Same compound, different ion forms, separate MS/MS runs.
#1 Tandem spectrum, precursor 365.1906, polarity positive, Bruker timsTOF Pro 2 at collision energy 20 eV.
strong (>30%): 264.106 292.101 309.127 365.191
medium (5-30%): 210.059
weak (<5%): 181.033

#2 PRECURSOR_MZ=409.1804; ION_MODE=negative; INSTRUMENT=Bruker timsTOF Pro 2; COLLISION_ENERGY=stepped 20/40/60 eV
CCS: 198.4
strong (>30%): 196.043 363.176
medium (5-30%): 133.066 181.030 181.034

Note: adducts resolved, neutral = 364.1833 from 365.1906 as [M+H]+; 364.1822 from 409.1804 as [M+HCOO]-.
1. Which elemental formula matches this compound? C19H28N2O3S
2. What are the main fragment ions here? from the [M+HCOO]- precursor, 363.176 C19H27N2O3S-; 196.043 C9H10NO2S-; 181.034 C9H9O2S-
3. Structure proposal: CC(C)(C)NC(=O)C1CCN(S(=O)(=O)c2ccc3c(c2)CCC3)CC1
4. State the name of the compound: N-tert-butyl-1-(2,3-dihydro-1H-indene-5-sulfonyl)piperidine-4-carboxamide
